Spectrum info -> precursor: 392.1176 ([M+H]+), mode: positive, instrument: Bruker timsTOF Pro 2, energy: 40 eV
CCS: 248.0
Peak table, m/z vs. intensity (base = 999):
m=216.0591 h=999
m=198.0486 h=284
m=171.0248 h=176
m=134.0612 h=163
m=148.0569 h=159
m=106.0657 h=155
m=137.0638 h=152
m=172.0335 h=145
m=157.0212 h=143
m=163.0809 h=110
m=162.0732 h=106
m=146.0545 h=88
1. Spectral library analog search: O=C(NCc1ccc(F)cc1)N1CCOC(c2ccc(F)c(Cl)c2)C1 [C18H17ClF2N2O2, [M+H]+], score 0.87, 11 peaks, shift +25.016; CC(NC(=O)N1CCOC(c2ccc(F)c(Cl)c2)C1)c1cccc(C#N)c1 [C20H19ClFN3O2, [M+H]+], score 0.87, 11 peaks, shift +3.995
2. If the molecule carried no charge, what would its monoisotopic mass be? 391.1099
3. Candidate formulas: C19H19ClFN3O3 (+1.1 ppm), C28H13N3 (-1.6 ppm), C12H22FNO12 (-5.8 ppm); 141 CHNOPSFCl formulas within 10 ppm
4. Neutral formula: C19H19ClFN3O3
5. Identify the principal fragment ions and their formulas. 216.0591 C10H12ClFNO+; 198.0486 C10H10ClFN+; 172.0335 C8H8ClFN+; 148.0569 C9H7FN+; 137.0638 C8H8FN+
6. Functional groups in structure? amide, urea, benzene ring, morpholine, aryl fluoride, aryl chloride
7. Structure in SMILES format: C1COC(c2ccc(F)c(Cl)c2)CN1C(=O)NCc1ccc(C(N)=O)cc1
8. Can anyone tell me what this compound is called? N-[(4-carbamoylphenyl)methyl]-2-(3-chloro-4-fluorophenyl)morpholine-4-carboxamide
